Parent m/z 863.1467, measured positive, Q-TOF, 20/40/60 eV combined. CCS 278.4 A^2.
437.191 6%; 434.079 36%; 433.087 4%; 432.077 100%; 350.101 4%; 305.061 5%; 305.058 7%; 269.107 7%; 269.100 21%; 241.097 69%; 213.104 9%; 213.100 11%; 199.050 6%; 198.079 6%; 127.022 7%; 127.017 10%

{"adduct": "[2M+H]+", "neutral_mass": "431.0707", "formula": "C20H18ClN3O4S", "fragments": "241.097 C14H13N2O2+; 199.050 C11H7N2O2+; 127.022 C6H7OS+", "smiles": "Cc1ccc(NC(=O)c2cc(C3CC3)on2)cc1S(=O)(=O)Nc1ccccc1Cl"}
